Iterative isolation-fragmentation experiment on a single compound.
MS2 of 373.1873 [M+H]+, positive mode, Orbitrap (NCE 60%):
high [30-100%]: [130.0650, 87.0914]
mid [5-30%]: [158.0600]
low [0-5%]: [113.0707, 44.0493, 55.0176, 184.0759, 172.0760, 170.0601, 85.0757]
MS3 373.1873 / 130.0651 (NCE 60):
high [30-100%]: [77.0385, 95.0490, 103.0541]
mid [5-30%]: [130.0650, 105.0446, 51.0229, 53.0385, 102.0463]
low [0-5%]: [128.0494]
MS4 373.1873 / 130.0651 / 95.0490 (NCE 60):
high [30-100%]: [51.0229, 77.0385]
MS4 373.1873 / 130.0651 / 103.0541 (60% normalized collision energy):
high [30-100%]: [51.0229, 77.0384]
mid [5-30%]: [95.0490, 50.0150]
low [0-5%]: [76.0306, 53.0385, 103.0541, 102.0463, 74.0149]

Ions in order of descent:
C19H25N4O4+, minus C10H17N3O4 gives C9H8N+, minus CHN gives C8H7+
1. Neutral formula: C19H24N4O4
2. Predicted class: Organoheterocyclic compounds > Indoles and derivatives > Tryptamines and derivatives
3. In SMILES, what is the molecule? O=C(O)CCNC(=O)N1CCN(C(=O)CCc2c[nH]c3ccccc23)CC1
